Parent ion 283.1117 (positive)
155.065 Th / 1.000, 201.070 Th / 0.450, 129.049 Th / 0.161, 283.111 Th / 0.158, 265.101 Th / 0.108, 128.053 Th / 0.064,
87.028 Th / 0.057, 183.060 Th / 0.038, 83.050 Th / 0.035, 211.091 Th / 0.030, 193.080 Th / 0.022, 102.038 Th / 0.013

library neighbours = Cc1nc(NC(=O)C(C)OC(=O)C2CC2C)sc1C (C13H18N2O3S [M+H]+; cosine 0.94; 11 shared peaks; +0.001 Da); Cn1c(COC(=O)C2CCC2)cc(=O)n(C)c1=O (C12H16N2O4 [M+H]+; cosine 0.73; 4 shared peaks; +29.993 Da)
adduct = [M+H]+
formula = C13H18N2O3S
name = 1-[(4,5-dimethyl-1,3-thiazol-2-yl)carbamoyl]ethyl cyclobutanecarboxylate
smiles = Cc1nc(NC(=O)C(C)OC(=O)C2CCC2)sc1C
instrument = Bruker timsTOF Pro 2
collision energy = stepped 20/40/60 eV
ccs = 167.7
